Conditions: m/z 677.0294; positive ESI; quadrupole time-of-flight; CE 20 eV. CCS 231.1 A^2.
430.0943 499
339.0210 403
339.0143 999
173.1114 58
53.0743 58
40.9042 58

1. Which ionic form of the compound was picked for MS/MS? [2M+H]+
2. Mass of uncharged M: 338.0119
3. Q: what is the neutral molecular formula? C10H9F3N4O2S2
